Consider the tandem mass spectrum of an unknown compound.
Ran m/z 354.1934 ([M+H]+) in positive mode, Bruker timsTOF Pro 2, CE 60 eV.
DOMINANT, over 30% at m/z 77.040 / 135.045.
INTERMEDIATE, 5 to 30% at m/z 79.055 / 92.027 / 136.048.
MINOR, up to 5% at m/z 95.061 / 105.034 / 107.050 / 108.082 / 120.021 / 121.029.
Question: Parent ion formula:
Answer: C19H24N5O2+
Question: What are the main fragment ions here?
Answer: 108.082 C7H10N+, 105.034 C7H5O+, 95.061 C5H7N2+, 79.055 C6H7+, 77.040 C6H5+
Question: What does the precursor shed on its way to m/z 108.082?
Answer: C12H14N4O2
Question: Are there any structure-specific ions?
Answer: 77.040 = phenyl
Question: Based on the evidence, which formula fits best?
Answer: C19H23N5O2
Question: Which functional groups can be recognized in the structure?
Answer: methoxy, tertiary amine, benzene ring, piperidine, pyrazole
Question: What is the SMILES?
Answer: COc1ccccc1-c1nc(C2CCN(CCn3cccn3)CC2)no1
Question: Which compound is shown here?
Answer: 4-[5-(2-methoxyphenyl)-1,2,4-oxadiazol-3-yl]-1-[2-(1H-pyrazol-1-yl)ethyl]piperidine
